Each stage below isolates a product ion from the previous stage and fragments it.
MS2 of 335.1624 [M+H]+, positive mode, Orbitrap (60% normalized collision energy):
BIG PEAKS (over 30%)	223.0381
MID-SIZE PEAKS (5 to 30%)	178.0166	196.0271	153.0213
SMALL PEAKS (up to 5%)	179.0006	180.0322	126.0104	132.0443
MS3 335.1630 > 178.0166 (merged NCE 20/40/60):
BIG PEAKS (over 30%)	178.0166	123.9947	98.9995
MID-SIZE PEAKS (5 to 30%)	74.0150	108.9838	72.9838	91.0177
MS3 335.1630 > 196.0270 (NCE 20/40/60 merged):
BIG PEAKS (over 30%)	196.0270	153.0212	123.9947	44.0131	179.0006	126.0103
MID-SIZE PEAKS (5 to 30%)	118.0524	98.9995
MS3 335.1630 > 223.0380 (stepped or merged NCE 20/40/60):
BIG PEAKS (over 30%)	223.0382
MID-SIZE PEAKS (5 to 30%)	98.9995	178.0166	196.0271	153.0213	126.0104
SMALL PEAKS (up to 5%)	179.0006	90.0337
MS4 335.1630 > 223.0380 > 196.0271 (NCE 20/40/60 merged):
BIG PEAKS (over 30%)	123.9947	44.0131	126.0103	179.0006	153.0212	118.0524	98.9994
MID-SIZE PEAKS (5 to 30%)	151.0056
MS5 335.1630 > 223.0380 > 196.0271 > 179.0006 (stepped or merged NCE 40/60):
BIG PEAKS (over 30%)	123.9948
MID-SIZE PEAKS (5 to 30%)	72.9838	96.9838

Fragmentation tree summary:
C17H24ClN4O+ -(C9H19NO)-> C8H5ClN3+
C17H24ClN4O+ -(C8H16)-> C9H8ClN4O+ -(CHN)-> C8H7ClN3O+ -(H3N)-> C8H4ClN2O+
Suggest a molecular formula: C17H23ClN4O. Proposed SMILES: CC(C)(C)CC(C)(C)NC(=O)c1cc(-n2cnnc2)ccc1Cl.
